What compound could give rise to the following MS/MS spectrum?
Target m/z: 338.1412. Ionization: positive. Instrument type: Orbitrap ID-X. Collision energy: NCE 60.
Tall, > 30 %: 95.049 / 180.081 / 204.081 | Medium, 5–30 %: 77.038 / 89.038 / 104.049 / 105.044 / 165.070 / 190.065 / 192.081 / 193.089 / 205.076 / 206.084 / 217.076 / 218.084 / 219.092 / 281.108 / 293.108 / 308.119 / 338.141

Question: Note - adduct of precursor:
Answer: [M+H]+
Question: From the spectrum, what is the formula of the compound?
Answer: C21H15N5
Question: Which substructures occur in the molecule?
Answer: benzene ring; pyrazole
Question: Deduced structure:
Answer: c1ccc(-c2nn(-c3ccccc3)cc2-n2nnc3ccccc32)cc1
